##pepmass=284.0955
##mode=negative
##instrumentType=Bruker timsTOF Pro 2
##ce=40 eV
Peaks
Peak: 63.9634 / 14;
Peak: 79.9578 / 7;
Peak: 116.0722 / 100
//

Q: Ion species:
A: [M-H]-
Q: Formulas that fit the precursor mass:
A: C13H19NO4S (-2.5 ppm), C11H13F2N5O2 (-3.3 ppm), C7H17FN5O4P (+9.0 ppm), C9H18F2N3O3P (-9.1 ppm); 28 CHNOPSFCl formulas within 10 ppm
Q: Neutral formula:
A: C13H19NO4S
Q: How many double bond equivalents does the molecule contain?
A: 5
Q: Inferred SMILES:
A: O=C(O)CN(CCC)S(=O)(=O)Cc1ccc(C)cc1
Q: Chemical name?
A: 2-[N-propyl(4-methylphenyl)methanesulfonamido]acetic acid
